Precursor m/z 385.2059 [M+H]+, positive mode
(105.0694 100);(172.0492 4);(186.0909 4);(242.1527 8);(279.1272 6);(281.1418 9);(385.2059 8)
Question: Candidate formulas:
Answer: C21H28N4OS (+0.6 ppm), C13H24N10O4 (+1.1 ppm), C26H25FN2 (-4.0 ppm); 34 CHNOPSFCl formulas within 5 ppm
Question: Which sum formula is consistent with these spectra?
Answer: C21H28N4OS
Question: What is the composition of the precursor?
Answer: C21H29N4OS+
Question: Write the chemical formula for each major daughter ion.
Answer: 281.1418 C13H21N4OS+; 279.1272 C13H19N4OS+; 105.0694 C8H9+
Question: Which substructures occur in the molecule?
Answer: tertiary amine; benzene ring; pyrimidine
Question: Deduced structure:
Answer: Cc1ccc(CN(Cc2cc(=O)n3nc(C(C)C)sc3n2)CC(C)C)cc1
Question: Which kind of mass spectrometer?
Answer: Orbitrap ID-X
Question: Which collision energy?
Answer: 30% (normalized)
